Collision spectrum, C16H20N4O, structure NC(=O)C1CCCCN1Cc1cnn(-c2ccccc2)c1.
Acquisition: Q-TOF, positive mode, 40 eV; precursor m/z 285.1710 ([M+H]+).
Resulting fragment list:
157.077 ... 100.0
156.069 ... 4.4
142.053 ... 4.0
140.050 ... 2.6
130.066 ... 14.6
128.051 ... 13.7
117.058 ... 5.6
104.050 ... 4.0
103.054 ... 2.6
77.039 ... 3.5
CCS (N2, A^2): 172.4
